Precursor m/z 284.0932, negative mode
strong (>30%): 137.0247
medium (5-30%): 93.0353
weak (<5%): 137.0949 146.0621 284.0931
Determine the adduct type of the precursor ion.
[M-H]-
Provide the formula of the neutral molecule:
C16H15NO4
Peak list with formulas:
137.0247 C7H5O3-; 93.0353 C6H5O-
Enter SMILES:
c1ccc(NC(=O)C(C)OC(=O)c2cccc(O)c2)cc1
MS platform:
Bruker timsTOF Pro 2
Energy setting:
20 eV
CCS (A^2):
170.6
